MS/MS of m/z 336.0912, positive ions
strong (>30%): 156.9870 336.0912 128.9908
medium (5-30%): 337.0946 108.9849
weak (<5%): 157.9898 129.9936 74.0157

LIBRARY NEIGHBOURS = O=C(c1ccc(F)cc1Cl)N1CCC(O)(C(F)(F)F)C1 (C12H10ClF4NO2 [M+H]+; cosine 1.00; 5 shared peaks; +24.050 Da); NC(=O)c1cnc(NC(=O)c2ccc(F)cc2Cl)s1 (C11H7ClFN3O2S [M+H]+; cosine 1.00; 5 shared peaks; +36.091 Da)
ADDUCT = [M+H]+
FORMULA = C16H15ClFN3O2
FRAGMENTS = 156.9870 C7H3ClFO+, 128.9908 C6H3ClF+
RDBE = 10
SMILES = O=C(c1ccc(Cl)c(F)c1)N1CCC(c2nc(C3CC3)no2)C1
INSTRUMENT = Bruker timsTOF Pro 2
COLLISION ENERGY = 20/40/60 eV combined
CCS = 175.4
